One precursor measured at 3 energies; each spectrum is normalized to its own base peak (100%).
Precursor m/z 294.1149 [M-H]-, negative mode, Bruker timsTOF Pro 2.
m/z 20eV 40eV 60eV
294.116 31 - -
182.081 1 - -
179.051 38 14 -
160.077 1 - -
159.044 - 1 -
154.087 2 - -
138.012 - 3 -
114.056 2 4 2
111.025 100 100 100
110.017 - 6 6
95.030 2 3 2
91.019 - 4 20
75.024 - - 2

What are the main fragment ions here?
179.051 C10H8FO2-; 111.025 C6H4FO-; 91.019 C6H3O-
Which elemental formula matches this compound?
C15H18FNO4
What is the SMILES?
O=C(C(CC)Oc1ccccc1F)N1CCCC1C(=O)O
